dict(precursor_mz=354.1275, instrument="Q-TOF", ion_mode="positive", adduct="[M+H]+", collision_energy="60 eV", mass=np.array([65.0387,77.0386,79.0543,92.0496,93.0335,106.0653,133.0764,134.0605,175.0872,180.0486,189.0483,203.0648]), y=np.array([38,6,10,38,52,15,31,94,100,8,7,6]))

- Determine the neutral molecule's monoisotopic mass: 353.1198
- Report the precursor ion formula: C19H20N3O2S+
- Which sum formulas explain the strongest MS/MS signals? 189.0483 C10H9N2S+, 134.0605 C8H8NO+, 106.0653 C7H8N+, 93.0335 C6H5O+, 92.0496 C6H6N+, 79.0543 C6H7+, 77.0386 C6H5+, 65.0387 C5H5+
- Calculated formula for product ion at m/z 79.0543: C6H7+
- m/z 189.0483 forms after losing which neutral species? C9H11NO2
- Which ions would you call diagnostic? 77.0386 = phenyl
- Molecular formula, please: C19H19N3O2S
- double_bond_equivalents: 12
- Can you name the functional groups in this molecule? amide, benzene ring, thiophene, pyrimidine
- Which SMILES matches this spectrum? CC(=O)Nc1ccc(Oc2nc(C)nc3sc4c(c23)CCCC4)cc1
